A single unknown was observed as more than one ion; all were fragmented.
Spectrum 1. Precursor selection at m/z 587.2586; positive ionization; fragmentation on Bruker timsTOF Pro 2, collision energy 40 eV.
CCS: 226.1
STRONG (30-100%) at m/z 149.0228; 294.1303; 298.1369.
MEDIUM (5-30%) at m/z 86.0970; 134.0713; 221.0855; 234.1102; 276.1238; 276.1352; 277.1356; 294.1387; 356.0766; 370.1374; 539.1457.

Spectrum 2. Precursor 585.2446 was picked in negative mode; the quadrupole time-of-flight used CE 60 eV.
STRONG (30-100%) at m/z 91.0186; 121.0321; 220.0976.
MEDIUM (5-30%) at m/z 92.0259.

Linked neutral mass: 293.1257 from 587.2586 as [2M+H]+, 293.1259 from 585.2446 as [2M-H]-
1. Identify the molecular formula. C15H19NO5
2. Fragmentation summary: from the [2M+H]+ precursor, 276.1238 C15H18NO4+; 234.1102 C13H16NO3+; 149.0228 C8H5O3+; 86.0970 C5H12N+
3. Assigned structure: CC(C)CN(CCC(=O)O)C(=O)c1cccc2c1OCO2
